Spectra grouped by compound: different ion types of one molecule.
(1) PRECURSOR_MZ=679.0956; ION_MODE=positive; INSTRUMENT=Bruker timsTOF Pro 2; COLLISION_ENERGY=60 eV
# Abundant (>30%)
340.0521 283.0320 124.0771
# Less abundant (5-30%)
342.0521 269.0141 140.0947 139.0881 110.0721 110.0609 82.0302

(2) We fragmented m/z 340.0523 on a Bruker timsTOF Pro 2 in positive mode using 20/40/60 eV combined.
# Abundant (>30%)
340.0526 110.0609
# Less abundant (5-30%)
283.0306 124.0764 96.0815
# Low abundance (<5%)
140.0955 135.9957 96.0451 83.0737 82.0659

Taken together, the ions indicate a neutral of 339.0442 from 679.0956 as [2M+H]+, 339.0450 from 340.0523 as [M+H]+.
- Write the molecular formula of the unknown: C14H14ClN3O3S
- Fragment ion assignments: from the [M+H]+ precursor, 283.0306 C12H12ClN2O2S+; 124.0764 C7H10NO+; 110.0609 C6H8NO+; 96.0815 C6H10N+; 96.0451 C5H6NO+
- SMILES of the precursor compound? N#Cc1c(Cl)cccc1S(=O)(=O)N1CCCC2C(=O)NCC21
